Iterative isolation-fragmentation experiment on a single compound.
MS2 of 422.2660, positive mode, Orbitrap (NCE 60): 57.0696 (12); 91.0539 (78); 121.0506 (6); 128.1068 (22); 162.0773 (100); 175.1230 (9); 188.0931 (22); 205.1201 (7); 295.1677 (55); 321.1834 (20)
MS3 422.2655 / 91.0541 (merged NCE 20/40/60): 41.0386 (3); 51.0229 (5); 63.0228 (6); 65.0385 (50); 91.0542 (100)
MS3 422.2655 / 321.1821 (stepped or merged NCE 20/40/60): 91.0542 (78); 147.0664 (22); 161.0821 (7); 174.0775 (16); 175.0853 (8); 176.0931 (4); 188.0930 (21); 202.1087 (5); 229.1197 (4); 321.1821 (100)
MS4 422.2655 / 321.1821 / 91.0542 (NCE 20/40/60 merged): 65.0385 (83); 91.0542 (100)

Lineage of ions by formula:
C23H32N7O+, minus C16H25N7O gives C7H7+
C23H32N7O+, minus C5H11NO gives C18H21N6+, minus C11H14N6 gives C7H7+
Precursor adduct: [M+H]+. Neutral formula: C23H31N7O. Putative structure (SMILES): CC(C)CC(=O)NCCn1ncc2c(N3CCN(Cc4ccccc4)CC3)ncnc21.
